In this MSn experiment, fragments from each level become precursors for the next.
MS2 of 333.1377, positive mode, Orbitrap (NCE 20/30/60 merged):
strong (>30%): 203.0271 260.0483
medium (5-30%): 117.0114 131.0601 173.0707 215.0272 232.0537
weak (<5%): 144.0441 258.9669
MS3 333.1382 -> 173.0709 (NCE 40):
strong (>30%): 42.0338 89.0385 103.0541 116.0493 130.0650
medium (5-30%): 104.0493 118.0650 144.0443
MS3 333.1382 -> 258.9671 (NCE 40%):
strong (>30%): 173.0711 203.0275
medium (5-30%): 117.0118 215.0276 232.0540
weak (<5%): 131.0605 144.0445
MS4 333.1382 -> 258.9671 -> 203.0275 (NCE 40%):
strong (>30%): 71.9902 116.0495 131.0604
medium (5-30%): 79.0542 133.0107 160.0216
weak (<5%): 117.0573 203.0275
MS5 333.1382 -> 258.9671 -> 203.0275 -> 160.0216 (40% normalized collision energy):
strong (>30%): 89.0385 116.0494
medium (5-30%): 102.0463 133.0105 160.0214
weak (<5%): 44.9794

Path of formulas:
C16H21N4O2S+ -(C6H12N2OS)-> C10H9N2O+
By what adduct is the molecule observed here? [M+H]+. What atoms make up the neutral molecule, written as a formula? C16H20N4O2S. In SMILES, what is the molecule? CC(C)(C)NC(=O)CSc1nc(=O)c(-c2ccccc2)c(N)[nH]1.
